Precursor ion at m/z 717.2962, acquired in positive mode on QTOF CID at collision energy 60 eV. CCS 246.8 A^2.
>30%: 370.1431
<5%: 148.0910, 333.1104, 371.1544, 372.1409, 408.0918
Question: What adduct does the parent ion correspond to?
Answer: [2M+Na]+
Question: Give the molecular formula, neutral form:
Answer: C19H22FNO4
